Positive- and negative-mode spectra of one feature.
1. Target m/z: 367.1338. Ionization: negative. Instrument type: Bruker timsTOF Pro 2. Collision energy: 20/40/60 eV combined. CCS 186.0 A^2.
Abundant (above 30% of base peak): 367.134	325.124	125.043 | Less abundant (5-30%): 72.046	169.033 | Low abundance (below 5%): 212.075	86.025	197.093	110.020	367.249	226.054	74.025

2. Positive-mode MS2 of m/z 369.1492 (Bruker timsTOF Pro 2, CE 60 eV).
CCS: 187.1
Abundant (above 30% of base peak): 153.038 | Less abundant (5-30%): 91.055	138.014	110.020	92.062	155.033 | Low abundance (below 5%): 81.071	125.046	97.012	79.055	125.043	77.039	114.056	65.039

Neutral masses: 368.1411 from 367.1338 as [M-H]-, 368.1419 from 369.1492 as [M+H]+.
{"formula": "C17H24N2O5S", "fragments": "from the [M+H]+ precursor, 155.033 C7H7O4+; 153.038 C8H9OS+; 138.014 C7H6OS+; 110.020 C6H6S+", "smiles": "CCc1sc(C(=O)N2CCOC(CN(CC(=O)O)C(C)=O)C2)cc1C"}
